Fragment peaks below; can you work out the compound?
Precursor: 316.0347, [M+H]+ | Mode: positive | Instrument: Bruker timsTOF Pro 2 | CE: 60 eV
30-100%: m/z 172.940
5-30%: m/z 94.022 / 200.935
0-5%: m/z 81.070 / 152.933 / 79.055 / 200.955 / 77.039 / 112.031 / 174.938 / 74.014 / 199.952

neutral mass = 315.0270
fragments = 200.935 C7H3BrFO+, 172.940 C6H3BrF+, 94.022 C6H3F+
diagnostic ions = 77.039 = phenyl
formula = C13H15BrFNO2
smiles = CC1(C)C(O)CC1NC(=O)c1cc(F)ccc1Br
